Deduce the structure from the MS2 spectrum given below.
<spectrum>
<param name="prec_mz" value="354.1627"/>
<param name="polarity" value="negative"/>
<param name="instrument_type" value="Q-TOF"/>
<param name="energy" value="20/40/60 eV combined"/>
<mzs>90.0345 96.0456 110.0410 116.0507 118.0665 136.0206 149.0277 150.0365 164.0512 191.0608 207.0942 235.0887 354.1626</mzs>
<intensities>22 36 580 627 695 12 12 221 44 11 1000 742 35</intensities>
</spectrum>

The [M-H]- assignment implies a neutral mass of 354.1627 + 1.0073 = 355.1700 Da.
Taking C20H22FN3O2 from the 47 candidates at 10 ppm (+1.0 ppm error, RDBE 11).
The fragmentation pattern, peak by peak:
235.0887 C12H12FN2O2-, loss of C8H9N
207.0942 C11H12FN2O-, loss of C9H9NO
164.0512 C9H7FNO-, loss of C11H14N2O
150.0365 C8H5FNO-, loss of C12H16N2O
118.0665 C8H8N-, loss of C12H13FN2O2
116.0507 C8H6N-, loss of C12H15FN2O2
110.0410 C6H5FN-, loss of C14H16N2O2
Here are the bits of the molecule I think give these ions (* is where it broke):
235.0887 *C(=O)C(C)N(C)CC(=O)Nc1cccc(F)c1
207.0942 *C(C)N(C)CC(=O)Nc1cccc(F)c1
150.0365 *CC(=O)Nc1cccc(F)c1
118.0665 *N1CCc2ccccc21
Final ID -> CC(C(=O)N1CCc2ccccc21)N(C)CC(=O)Nc1cccc(F)c1 | C20H22FN3O2
